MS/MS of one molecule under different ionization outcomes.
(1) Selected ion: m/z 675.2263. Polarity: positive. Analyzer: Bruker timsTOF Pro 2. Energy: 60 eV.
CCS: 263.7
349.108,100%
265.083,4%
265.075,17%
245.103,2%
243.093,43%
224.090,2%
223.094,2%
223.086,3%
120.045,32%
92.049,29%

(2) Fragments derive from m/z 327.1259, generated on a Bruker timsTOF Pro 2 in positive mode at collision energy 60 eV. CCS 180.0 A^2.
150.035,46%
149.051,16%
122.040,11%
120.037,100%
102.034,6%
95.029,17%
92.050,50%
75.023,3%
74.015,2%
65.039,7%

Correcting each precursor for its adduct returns 326.1185 from 675.2263 as [2M+Na]+, 326.1186 from 327.1259 as [M+H]+.
- Suggest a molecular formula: C17H15FN4O2
- What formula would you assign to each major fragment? from the [M+H]+ precursor, 150.035 C8H5FNO+; 149.051 C8H6FN2+; 122.040 C7H5FN+; 95.029 C6H4F+; 92.050 C6H6N+
- SMILES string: Cc1cccc(C(=O)NC(c2noc(C)n2)c2ccccc2F)n1
